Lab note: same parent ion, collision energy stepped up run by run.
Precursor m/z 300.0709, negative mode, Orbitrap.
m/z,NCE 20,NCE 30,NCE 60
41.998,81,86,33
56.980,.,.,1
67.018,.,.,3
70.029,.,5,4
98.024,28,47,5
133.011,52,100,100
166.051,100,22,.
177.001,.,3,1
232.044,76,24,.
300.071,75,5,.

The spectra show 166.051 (C8H8NO3-) as the strongest signal at low energy, with 133.011 (C8H5S-) taking its place at high energy.
Adduct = [M-H]-
Formula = C16H15NO3S
Smiles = CC(O)(CNC(=O)c1cc2ccccc2s1)c1ccco1
